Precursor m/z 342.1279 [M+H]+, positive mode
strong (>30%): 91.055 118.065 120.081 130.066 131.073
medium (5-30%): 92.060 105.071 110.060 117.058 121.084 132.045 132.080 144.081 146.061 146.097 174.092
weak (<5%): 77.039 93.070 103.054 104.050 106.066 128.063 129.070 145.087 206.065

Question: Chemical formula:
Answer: C18H19N3O2S
Question: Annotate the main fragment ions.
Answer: 144.081 C10H10N+; 132.045 C8H6NO+; 131.073 C9H9N+; 130.066 C9H8N+; 120.081 C8H10N+; 118.065 C8H8N+; 117.058 C8H7N+; 91.055 C7H7+
Question: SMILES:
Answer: Cc1ccc(N2CCC(Sc3nc(=O)ccn3C3CC3)C2=O)cc1
Question: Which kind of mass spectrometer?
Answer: Bruker timsTOF Pro 2
Question: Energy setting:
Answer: 60 eV
Question: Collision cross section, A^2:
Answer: 183.9
